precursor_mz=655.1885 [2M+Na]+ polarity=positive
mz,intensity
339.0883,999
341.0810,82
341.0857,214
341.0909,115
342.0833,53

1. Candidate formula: C17H17ClN2O2
2. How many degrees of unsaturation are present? 10
3. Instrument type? Bruker timsTOF Pro 2
4. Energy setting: 20 eV
5. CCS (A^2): 256.5
